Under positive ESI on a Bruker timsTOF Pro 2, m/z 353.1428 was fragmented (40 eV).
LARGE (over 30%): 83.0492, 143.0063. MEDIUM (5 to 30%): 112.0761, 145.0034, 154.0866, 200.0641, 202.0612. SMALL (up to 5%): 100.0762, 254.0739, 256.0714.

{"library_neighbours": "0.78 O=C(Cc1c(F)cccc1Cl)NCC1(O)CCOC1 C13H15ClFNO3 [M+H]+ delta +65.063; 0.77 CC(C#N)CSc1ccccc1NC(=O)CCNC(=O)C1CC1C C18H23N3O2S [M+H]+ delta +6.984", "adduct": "[M+H]+", "formula": "C18H22ClFN2O2", "groups": "amide, benzene ring, aryl fluoride, aryl chloride", "name": "N-[(2-chloro-6-fluorophenyl)methyl]-N-cyclopropyl-3-[(2-methylcyclopropyl)formamido]propanamide", "smiles": "CC1CC1C(=O)NCCC(=O)N(Cc1c(F)cccc1Cl)C1CC1"}
